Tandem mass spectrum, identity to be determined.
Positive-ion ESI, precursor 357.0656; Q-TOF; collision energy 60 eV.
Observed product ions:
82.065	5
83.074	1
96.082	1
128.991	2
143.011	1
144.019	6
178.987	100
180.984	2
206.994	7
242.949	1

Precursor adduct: [M+H]+. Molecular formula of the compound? C13H16ClF3N2O2S. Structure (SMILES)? O=S(=O)(c1ccc(Cl)c(C(F)(F)F)c1)N1CCC(CNC)C1.
